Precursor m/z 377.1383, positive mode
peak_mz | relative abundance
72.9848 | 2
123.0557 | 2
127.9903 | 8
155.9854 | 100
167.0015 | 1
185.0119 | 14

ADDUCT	[M+H]+
FORMULA	C18H21ClN4O3
SMILES	O=C(NCc1nc(C2CC2)no1)c1cnc(OC2CCCCC2)c(Cl)c1
NAME	5-chloro-6-(cyclohexyloxy)-N-[(3-cyclopropyl-1,2,4-oxadiazol-5-yl)methyl]pyridine-3-carboxamide
INSTRUMENT	Bruker timsTOF Pro 2
COLLISION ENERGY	40 eV
CCS	277.0
